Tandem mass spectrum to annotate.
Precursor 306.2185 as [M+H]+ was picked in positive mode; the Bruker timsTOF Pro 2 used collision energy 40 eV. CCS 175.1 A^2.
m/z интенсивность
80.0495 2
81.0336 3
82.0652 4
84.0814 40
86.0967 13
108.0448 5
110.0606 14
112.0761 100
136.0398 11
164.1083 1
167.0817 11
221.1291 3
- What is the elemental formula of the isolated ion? C17H28N3O2+
- Dominant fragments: 112.0761 C6H10NO+, 110.0606 C6H8NO+, 84.0814 C5H10N+
- Can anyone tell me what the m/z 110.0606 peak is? C6H8NO+
- Characteristic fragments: 84.0814 = tetrahydropyridinium (piperidine type)
- Chemical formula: C17H27N3O2
- How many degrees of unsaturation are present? 6
- Give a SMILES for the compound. CN(C(=O)NCC(c1ccco1)N1CCCCC1)C1CCC1
